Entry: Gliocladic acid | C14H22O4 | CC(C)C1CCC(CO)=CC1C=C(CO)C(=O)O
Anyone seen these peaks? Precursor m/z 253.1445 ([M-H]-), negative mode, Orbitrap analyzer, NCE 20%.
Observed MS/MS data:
mz,intensity
253.1434,92
235.1331,8
223.1332,2
191.1436,3
173.1331,100
121.0656,3
